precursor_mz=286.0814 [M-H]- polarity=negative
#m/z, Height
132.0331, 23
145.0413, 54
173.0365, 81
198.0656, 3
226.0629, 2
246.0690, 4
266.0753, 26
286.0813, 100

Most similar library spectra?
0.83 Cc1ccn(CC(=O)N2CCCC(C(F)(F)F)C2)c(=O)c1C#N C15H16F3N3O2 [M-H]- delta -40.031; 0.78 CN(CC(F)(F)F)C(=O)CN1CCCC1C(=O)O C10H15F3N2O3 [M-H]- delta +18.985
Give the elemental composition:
C12H12F3N3O2
What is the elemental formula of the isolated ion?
C12H11F3N3O2-
Identify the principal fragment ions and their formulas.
266.0753 C12H10F2N3O2-; 246.0690 C12H9FN3O2-; 173.0365 C9H5N2O2-; 132.0331 C7H4N2O-
Assigned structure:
O=c1c(C#N)c(C)ccn1CC(=O)N(C)CC(F)(F)F
Which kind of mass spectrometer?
Bruker timsTOF Pro 2
Energy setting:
20 eV
CCS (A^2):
158.1
